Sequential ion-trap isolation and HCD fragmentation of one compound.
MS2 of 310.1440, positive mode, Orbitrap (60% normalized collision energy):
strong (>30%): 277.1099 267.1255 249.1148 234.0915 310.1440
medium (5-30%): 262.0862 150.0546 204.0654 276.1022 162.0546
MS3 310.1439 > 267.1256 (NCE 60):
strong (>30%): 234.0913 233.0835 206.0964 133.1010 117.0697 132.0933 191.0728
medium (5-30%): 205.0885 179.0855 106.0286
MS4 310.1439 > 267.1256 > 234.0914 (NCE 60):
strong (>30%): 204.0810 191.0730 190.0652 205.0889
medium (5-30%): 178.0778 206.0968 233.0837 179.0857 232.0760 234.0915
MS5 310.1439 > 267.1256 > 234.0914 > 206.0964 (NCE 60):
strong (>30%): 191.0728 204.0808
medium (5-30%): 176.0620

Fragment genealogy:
C19H20NO3+ -(C2H3O)-> C17H17NO2+ -(CH5O)-> C16H12NO+ -(CO)-> C15H12N+
Adduct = [M+H]+
Formula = C19H19NO3
Smiles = COc1ccc2c(=O)c(-c3c(C)cc(C)cc3C)c(O)[nH]c2c1
